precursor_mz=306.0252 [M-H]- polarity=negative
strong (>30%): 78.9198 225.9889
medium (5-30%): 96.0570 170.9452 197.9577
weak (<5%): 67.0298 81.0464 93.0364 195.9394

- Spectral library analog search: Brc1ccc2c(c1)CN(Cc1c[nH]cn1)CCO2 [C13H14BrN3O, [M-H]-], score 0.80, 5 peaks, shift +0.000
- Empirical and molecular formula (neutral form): C13H14BrN3O
- Note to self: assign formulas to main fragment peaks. 225.9889 C9H9BrNO-, 170.9452 C6H4BrO-, 78.9198 Br-
- Write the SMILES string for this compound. Brc1cccc2c1OCCC2NCc1cc[nH]n1
- Instrument: Bruker timsTOF Pro 2
- Collision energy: 40 eV
- Collision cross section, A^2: 164.0
